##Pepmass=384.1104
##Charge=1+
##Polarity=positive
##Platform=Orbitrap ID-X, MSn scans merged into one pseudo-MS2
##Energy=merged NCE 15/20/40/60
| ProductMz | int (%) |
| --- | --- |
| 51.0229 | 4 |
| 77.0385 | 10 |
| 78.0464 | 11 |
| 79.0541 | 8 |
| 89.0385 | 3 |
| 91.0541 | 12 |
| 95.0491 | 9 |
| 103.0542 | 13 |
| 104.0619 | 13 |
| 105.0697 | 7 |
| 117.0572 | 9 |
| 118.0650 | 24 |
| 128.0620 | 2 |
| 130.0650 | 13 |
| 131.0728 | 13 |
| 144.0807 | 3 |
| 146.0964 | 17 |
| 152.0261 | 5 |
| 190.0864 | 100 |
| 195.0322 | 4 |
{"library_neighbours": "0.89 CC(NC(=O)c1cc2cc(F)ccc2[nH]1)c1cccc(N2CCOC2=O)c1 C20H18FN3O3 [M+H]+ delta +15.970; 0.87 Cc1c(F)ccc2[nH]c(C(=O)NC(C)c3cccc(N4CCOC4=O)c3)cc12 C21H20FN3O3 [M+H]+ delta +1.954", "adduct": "[M+H]+", "candidate_formulas": "C8H18ClF4N9S (+0.2 ppm), C16H16F3N5OS (+0.9 ppm), C20H18ClN3O3 (-1.4 ppm), C20H21Cl2F2N (+3.2 ppm), C10H19Cl2F4N7 (+4.2 ppm); 69 CHNOPSFCl formulas within 5 ppm", "formula": "C20H18ClN3O3", "fragments": "190.0864 C11H12NO2+; 146.0964 C10H12N+; 131.0728 C9H9N+; 130.0650 C9H8N+; 118.0650 C8H8N+; 104.0619 C8H8+; 103.0542 C8H7+; 91.0541 C7H7+", "groups": "amide, carbamate, benzene ring, indole, aryl chloride", "smiles": "c1ccc(N2CCOC2=O)cc1C(C)NC(=O)c1cc2cc(Cl)ccc2[nH]1"}
